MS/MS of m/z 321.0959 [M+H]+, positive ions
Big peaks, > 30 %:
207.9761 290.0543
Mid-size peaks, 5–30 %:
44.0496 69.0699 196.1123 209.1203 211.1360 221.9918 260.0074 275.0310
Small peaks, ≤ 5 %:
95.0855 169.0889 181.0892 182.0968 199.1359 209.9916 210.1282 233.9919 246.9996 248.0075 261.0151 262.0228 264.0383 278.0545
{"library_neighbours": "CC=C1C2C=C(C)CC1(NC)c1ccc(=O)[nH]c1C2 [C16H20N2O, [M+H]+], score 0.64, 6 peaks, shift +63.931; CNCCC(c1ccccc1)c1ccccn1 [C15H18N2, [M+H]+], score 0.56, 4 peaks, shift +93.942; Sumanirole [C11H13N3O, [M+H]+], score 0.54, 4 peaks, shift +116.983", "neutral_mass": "320.0888", "formula": "C16H21BrN2", "fragments": "290.0543 C15H17BrN+; 207.9761 C9H7BrN+; 196.1123 C14H14N+", "class": "Indoles and derivatives / Tryptamines and derivatives", "np_class": "Alkaloids > Tryptophan alkaloids > Simple indole alkaloids", "smiles": "C=CC(C)(C)c1[nH]c2cc(Br)ccc2c1CCNC", "name": "desformylflustrabromine", "main_family": "Flustridae", "instrument": "Orbitrap ID-X", "collision_energy": "NCE 30%"}
